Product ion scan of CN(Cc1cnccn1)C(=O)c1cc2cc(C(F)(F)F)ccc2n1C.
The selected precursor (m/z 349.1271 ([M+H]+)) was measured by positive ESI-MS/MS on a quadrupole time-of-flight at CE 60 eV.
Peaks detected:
Dominant, over 30%: 157.0268
Intermediate, 5 to 30%: 198.0531 [C10H7F3N+], 226.0481 [C11H7F3NO+]
Minor, up to 5%: 93.0451 [C5H5N2+], 137.0205, 149.0163, 151.0362, 178.0473
Ion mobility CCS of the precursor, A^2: 182.3
